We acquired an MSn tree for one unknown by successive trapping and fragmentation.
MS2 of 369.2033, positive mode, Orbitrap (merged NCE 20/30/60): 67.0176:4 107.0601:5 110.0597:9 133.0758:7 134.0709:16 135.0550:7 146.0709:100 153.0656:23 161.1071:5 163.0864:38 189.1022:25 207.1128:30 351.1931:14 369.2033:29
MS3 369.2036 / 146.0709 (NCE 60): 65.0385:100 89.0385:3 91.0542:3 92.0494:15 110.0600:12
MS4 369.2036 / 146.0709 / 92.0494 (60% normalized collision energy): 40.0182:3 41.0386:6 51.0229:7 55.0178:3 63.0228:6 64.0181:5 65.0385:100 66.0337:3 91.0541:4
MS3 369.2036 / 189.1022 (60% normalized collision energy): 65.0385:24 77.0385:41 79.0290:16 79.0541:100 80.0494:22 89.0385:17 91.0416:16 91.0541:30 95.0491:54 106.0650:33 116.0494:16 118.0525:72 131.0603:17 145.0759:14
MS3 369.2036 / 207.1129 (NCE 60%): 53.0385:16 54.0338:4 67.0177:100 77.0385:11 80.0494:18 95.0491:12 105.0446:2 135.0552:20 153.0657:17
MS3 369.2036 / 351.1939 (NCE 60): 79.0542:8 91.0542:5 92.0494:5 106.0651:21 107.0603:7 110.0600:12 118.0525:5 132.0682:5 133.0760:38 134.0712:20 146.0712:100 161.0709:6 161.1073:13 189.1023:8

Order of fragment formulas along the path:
C19H25N6O2+, minus C11H17N3O2 gives C8H8N3+, minus C2H2N2 gives C6H6N+
C19H25N6O2+, minus C8H12N4O gives C11H13N2O+
C19H25N6O2+, minus C8H10N4 gives C11H15N2O2+
C19H25N6O2+, minus H2O gives C19H23N6O+
- State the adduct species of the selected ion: [M+H]+
- Chemical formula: C19H24N6O2
- Assigned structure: CCn1nc2c(c1C(=O)NCc1nnc3ccc(C)cn13)CC(C)OC2C
